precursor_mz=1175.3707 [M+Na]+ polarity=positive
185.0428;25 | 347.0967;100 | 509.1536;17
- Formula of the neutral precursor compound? C42H72O36
- Precursor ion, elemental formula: C42H72NaO36+
- What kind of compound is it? Organooxygen compounds
- SMILES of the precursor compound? OCC1OC(OC2(COC3(COC4(COC5(COC6(COC7(CO)OC(CO)C(O)C7O)OC(CO)C(O)C6O)OC(CO)C(O)C5O)OC(CO)C(O)C4O)OC(CO)C(O)C3O)OC(CO)C(O)C2O)C(O)C(O)C1O
- Compound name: 1-Kestoheptaose
- Instrument: Orbitrap ID-X
- Which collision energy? NCE 45
